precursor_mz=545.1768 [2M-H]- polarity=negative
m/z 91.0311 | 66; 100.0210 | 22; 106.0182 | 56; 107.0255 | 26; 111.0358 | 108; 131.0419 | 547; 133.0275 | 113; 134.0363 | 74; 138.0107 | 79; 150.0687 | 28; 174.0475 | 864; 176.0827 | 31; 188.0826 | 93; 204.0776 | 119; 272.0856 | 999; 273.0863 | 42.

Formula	C11H13F2N3O3
Smiles	Cn1ncc(C(=O)NCC2(C(=O)O)CC2)c1C(F)F
Instrument	Bruker timsTOF Pro 2
Collision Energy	60 eV
Ccs	226.0
